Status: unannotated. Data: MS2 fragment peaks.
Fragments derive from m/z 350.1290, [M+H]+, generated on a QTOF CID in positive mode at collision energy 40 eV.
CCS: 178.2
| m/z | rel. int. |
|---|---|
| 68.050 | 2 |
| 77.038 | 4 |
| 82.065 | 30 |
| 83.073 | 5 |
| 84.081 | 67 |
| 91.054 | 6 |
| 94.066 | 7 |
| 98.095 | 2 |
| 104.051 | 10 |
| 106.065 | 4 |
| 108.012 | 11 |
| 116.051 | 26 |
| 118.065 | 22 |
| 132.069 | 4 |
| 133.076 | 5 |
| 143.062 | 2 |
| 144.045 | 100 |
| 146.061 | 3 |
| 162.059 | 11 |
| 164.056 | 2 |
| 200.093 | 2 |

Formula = C15H19N5O3S
Smiles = CS(=O)(=O)N1CCC(NC(=O)c2cn(-c3ccccc3)nn2)CC1
